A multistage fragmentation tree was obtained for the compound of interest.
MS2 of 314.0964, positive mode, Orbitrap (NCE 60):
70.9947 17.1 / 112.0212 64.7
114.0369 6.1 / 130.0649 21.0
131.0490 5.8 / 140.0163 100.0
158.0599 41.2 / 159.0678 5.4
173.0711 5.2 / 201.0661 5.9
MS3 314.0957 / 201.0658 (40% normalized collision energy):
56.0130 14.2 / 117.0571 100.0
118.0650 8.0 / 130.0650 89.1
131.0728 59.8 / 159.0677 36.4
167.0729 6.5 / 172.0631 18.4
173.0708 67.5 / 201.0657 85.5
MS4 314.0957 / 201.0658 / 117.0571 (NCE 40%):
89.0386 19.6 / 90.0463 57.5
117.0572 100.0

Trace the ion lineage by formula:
C16H16N3O2S+, minus C5H7NS gives C11H9N2O2+, minus C3H2NO2 gives C8H7N+
Q: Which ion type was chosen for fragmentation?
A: [M+H]+
Q: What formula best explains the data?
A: C16H15N3O2S
Q: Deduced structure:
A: Cc1nc(C)c(C(=O)NCc2ccc(-c3ccco3)nc2)s1
